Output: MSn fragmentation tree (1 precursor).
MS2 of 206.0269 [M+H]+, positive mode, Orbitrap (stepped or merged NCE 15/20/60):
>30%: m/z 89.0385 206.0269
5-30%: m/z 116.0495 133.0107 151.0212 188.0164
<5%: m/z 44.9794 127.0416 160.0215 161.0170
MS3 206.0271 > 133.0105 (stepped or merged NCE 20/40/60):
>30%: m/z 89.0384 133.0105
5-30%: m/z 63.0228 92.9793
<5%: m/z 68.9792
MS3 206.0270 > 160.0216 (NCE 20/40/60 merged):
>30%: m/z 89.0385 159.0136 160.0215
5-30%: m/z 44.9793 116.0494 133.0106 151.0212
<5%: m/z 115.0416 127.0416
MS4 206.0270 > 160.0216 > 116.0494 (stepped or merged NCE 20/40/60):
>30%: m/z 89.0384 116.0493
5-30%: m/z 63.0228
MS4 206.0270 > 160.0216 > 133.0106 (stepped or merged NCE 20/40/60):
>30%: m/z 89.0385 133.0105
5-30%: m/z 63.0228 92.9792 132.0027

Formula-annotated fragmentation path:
C10H8NO2S+ -(CH2O2)-> C9H6NS+ -(CS)-> C8H6N+
C10H8NO2S+ -(CH2O2)-> C9H6NS+ -(CHN)-> C8H5S+
Q: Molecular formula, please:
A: C10H7NO2S
Q: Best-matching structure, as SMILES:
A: C(=O)(O)c1ncsc1-c1ccccc1
